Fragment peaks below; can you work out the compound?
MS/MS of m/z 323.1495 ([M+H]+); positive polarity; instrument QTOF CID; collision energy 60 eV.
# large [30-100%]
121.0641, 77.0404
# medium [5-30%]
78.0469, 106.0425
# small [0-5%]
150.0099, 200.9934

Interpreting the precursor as [M+H]+ gives M = 323.1495 - 1.0073, i.e. 322.1422 Da.
How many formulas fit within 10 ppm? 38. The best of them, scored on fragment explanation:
C10H22N6O4S -0.3 ppm, 98%
C13H19ClN8 +0.3 ppm, 98%
C18H18N4O2 -2.3 ppm, 98%
C21H22OS +9.6 ppm, 98%
Tie-break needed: C18H18N4O2 = C13H19ClN8 on fragment coverage. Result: C18H18N4O2 (-2.3 ppm, RDBE 12).
Fragment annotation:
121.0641 C8H9O+, loss of C10H10N4O; methoxybenzyl
78.0469 C6H6+, loss of C12H13N4O2
77.0404 C6H5+, loss of C12H14N4O2; phenyl
Cleavage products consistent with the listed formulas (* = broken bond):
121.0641 *Cc1ccc(OC)cc1
78.0469 *c1ccc(*)cc1
77.0404 *c1ccc(*)cc1
Our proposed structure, C=CCN(Cc1ccc(OC)cc1)C(=O)c1cn2cccnc2n1, matches the formula C18H18N4O2.
